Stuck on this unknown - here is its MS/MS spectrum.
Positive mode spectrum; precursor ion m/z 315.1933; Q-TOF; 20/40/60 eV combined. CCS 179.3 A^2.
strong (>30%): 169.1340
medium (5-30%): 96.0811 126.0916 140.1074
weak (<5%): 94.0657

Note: [M+H]+ assumed; M = 315.1933 - 1.0073 = 314.1860 Da.
Q: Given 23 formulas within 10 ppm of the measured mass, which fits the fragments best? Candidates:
C16H22N6O +1.6 ppm, 100%
C13H23FN6O2 -2.0 ppm, 100%
C15H26N2O5 +5.9 ppm, 100%
No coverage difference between C16H22N6O and C15H26N2O5 was observed; formula = C16H22N6O (+1.6 ppm, RDBE 9).
Working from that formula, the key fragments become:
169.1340 C9H17N2O+, loss of C7H6N4
140.1074 C8H14NO+, loss of C8H9N5
126.0916 C7H12NO+, loss of C9H11N5
96.0811 C6H10N+, loss of C10H13N5O
Structure: CCNC(=O)C1CCN(Cc2nnnn2-c2ccccc2)CC1 (C16H22N6O).
